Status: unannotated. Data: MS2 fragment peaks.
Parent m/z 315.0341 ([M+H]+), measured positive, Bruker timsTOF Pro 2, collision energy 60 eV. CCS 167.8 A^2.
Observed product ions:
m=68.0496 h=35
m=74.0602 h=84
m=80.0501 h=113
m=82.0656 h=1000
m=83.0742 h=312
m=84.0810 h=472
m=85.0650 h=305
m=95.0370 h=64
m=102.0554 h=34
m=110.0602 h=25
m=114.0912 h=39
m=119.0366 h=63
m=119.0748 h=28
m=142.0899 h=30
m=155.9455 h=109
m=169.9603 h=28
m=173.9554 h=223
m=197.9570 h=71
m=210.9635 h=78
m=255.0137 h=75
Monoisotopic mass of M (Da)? 314.0266
What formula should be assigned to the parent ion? C12H16BrN2O3+
m/z 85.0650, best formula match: C5H9O+
Precursor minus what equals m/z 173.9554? C7H11NO2
What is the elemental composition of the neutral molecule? C12H15BrN2O3
In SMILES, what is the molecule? c1(Br)cncc(OC2CCN(CC(=O)OC)C2)c1
